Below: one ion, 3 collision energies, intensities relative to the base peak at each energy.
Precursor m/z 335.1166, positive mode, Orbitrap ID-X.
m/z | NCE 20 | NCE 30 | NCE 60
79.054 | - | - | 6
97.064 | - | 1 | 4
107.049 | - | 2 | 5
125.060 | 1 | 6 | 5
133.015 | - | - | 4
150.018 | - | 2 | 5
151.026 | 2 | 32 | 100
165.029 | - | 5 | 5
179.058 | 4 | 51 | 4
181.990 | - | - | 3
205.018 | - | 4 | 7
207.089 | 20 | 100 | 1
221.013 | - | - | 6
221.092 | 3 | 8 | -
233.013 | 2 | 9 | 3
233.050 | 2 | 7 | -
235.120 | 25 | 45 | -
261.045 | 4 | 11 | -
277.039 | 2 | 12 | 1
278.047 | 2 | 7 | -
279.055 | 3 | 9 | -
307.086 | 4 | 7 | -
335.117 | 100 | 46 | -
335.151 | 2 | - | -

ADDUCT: [M+H]+
FORMULA: C15H18N4O3S
SMILES: CCOc1cc(-c2nn3cnnc3s2)cc(OCC)c1OCC
